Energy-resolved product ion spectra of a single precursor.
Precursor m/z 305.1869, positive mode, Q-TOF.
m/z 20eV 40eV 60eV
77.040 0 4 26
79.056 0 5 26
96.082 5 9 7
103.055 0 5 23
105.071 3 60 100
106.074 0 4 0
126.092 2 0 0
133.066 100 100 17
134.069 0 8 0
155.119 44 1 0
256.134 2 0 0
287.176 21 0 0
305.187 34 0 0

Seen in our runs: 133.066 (C9H9O+) tops the low-energy scan, 105.071 (C8H9+) tops the high-energy scan.
1. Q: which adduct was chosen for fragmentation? [M+H]+
2. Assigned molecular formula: C17H24N2O3
3. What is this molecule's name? 2-[1-(2,3-dimethylbenzoyl)-3-hydroxypiperidin-3-yl]-N-methylacetamide
4. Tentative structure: CNC(=O)CC1(O)CCCN(C(=O)c2cccc(C)c2C)C1
